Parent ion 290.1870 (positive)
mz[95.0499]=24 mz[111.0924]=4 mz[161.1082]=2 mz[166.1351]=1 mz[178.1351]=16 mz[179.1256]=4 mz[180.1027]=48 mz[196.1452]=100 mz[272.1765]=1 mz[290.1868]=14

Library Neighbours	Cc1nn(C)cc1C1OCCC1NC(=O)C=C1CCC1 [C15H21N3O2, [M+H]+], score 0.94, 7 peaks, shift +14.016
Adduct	[M+H]+
Formula	C16H23N3O2
Fragments	196.1452 C10H18N3O+; 180.1027 C10H14NO2+; 178.1351 C10H16N3+; 111.0924 C6H11N2+; 95.0499 C6H7O+
Smiles	Cc1nn(C)c(C)c1C1OCCC1NC(=O)C=C1CCC1
Name	2-cyclobutylidene-N-[(2R,3S)-2-(1,3,5-trimethyl-1H-pyrazol-4-yl)oxolan-3-yl]acetamide
Instrument	Bruker timsTOF Pro 2
Collision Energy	20 eV
Ccs	170.7
